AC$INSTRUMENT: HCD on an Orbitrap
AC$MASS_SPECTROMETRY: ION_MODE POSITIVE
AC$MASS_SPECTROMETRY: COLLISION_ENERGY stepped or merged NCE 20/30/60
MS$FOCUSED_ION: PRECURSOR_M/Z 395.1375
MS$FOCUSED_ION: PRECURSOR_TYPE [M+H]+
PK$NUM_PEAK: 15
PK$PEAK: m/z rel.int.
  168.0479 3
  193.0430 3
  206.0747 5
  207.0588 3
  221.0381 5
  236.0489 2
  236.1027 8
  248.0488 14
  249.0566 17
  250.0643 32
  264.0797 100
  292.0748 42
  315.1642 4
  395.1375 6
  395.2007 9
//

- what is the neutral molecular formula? C17H22N4O5S
- Inferred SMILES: CCOC(=O)CNC(=O)CSc1c(CC)cnc2c1c(=O)n(C)c(=O)n2C
